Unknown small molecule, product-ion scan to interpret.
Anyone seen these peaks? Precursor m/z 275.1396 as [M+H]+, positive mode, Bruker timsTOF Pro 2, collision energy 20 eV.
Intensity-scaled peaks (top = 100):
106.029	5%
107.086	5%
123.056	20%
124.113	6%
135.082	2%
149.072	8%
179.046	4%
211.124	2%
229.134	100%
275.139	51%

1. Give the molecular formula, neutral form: C15H18N2O3
2. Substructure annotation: carboxylic acid; amide; pyridine; pyrrolidine
3. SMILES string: O=C(O)C1CC2CCCCC2N1C(=O)c1ccccn1
